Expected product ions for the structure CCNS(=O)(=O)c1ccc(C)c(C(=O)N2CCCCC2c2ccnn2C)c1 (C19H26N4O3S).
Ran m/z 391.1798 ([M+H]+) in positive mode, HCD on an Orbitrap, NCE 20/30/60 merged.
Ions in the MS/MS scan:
strong (>30%): 119.0487 [C8H7O+] 226.0532 [C10H12NO3S+]
medium (5-30%): 83.0600 [C4H7N2+] 91.0539 [C7H7+] 134.0959 [C9H12N+] 135.0436 149.0231 183.0107 [C8H7O3S+] 228.0803 282.1272 309.1268 [C15H21N2O3S+] 391.1793 [C19H27N4O3S+]
